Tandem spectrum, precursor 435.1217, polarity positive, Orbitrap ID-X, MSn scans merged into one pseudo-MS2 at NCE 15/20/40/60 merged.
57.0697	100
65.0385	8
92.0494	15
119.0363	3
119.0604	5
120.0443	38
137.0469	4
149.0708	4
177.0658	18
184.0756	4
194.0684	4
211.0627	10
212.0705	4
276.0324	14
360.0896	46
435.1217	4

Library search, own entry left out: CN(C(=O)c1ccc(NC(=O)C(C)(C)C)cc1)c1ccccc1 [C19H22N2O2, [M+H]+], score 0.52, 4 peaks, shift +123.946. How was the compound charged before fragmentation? [M+H]+. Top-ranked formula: C20H22N2O7S. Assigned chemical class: Benzene and substituted derivatives / Benzoic acids and derivatives. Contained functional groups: carboxylic acid; ester; amide; aniline nitrogen; sulfonamide; benzene ring. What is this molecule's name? Sivelestat. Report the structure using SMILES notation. CC(C)(C)C(=O)Oc1ccc(S(=O)(=O)Nc2ccccc2C(=O)NCC(=O)O)cc1.
